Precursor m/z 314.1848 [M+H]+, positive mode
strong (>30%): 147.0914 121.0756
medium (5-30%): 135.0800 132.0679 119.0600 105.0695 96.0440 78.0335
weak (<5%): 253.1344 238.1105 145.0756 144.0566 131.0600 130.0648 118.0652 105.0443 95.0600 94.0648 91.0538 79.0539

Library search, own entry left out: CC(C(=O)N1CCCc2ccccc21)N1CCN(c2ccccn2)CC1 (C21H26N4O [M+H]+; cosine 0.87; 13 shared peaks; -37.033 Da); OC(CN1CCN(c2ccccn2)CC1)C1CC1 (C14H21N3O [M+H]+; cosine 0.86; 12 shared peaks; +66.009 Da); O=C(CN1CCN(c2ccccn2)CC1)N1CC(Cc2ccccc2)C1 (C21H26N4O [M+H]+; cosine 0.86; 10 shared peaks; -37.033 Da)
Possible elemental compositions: C11H28N3O5P (+2.8 ppm), C15H27ClF3N (-2.8 ppm), C16H22F3N3 (+3.0 ppm), C14H19N9 (+3.8 ppm), C18H23N3O2 (-4.8 ppm); 13 CHNOPSFCl formulas within 5 ppm
Deduce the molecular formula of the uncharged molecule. C18H23N3O2
Peak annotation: 147.0914 C9H11N2+; 135.0800 C9H11O+; 132.0679 C8H8N2+; 121.0756 C7H9N2+; 119.0600 C7H7N2+
Functional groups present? alcohol, methoxy, tertiary amine, benzene ring, pyridine, piperazine
Substance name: 1-(4-METHOXYPHENYL)-2-[4-(PYRIDIN-2-YL)PIPERAZIN-1-YL]ETHAN-1-OL
Report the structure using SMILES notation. COc1ccc(C(O)CN2CCN(c3ccccn3)CC2)cc1
MS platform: Orbitrap ID-X
Energy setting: 60% (normalized)
